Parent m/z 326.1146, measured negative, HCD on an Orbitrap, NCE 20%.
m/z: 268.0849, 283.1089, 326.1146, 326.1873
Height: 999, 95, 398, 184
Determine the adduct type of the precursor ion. [M-H]-. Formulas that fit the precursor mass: C17H17N3O4 (-0.1 ppm), C11H18N7O3P (+3.1 ppm), C11H23Cl2N5O2 (-3.1 ppm), C10H14F5N7 (-3.7 ppm); 25 CHNOPSFCl formulas within 5 ppm. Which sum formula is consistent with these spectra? C17H17N3O4. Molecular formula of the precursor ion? C17H16N3O4-. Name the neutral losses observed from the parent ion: CHNO (isocyanic acid) to 283.1089. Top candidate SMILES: NC(=O)COc1ccc(NC(=O)c2cc(C3CC3)[nH]c(=O)c2)cc1.
